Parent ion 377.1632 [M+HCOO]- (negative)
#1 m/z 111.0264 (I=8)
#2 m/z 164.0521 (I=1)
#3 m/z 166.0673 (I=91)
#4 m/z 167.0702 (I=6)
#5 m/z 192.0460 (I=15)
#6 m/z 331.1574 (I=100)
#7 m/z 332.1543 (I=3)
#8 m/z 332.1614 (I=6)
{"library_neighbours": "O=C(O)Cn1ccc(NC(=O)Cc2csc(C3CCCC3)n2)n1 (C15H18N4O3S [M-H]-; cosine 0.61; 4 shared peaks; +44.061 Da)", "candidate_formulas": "C17H21FN4O2 (+0.4 ppm), C17H29FOS2 (+1.8 ppm), C15H26FN2O3P (-4.5 ppm), C17H26F2O2S (+8.5 ppm), C14H25FN4O2S (-9.7 ppm); 40 CHNOPSFCl formulas within 10 ppm", "formula": "C17H21FN4O2", "precursor_ion": "C18H22FN4O4-", "fragments": "331.1574 C17H20FN4O2-, 166.0673 C9H9FNO-, 111.0264 C6H4FO-", "smiles": "c1c(F)ccc2c1C(NC(=O)Nc1cnn(C(C)(C)C)c1)CCO2", "instrument": "Bruker timsTOF Pro 2", "collision_energy": "20 eV", "ccs": "197.4"}
